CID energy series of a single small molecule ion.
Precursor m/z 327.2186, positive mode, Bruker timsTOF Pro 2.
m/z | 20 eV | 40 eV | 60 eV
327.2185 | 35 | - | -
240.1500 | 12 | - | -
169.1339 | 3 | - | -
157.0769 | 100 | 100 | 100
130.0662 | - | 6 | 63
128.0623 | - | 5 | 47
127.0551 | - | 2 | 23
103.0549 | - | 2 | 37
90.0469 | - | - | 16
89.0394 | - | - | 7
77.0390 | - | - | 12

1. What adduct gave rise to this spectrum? [M+H]+
2. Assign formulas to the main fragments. 240.1500 C15H18N3+, 157.0769 C10H9N2+, 130.0662 C9H8N+, 128.0623 C10H8+, 127.0551 C10H7+, 103.0549 C8H7+, 90.0469 C7H6+, 77.0390 C6H5+
3. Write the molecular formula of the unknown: C19H26N4O
4. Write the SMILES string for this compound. C1CN(Cc2ccc(-n3cccn3)cc2)C(C)C1N1CCOCC1
